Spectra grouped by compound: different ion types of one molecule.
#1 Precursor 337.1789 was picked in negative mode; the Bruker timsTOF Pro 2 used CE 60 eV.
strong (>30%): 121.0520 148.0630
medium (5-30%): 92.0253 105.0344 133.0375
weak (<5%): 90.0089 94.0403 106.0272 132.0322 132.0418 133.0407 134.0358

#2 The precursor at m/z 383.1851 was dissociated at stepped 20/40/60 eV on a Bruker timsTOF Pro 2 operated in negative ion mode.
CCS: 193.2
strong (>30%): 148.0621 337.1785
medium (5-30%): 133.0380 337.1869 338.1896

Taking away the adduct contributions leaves 338.1862 from 337.1789 as [M-H]-; 338.1869 from 383.1851 as [M+HCOO]-.
Formula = C18H22N6O
Fragments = from the [M-H]- precursor, 148.0630 C6H6N5-, 133.0375 C5H3N5-, 132.0322 C5H2N5-, 121.0520 C5H5N4-
Smiles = Cn1ncc2c(NCc3ccccc3CN3CCC(O)C3)ncnc21
